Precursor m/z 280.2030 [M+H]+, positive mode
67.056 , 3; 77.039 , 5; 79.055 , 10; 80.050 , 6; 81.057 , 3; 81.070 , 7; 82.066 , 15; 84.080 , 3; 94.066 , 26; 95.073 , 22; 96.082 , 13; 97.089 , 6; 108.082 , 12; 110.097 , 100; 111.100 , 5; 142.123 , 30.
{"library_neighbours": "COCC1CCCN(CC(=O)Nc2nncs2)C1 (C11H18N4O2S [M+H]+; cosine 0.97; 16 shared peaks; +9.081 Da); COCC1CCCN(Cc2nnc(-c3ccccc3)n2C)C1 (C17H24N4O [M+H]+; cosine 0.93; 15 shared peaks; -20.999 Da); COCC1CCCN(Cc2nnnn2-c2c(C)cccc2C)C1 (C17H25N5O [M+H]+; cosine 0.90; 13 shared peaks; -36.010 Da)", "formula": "C15H25N3O2", "fragments": "142.123 C8H16NO+, 110.097 C7H12N+, 95.073 C6H9N+, 94.066 C6H8N+, 82.066 C5H8N+", "groups": "methoxy, tertiary amine, piperidine", "smiles": "COCC1CCCN(Cc2nc(C3CCCC3)no2)C1", "instrument": "Bruker timsTOF Pro 2", "collision_energy": "60 eV"}
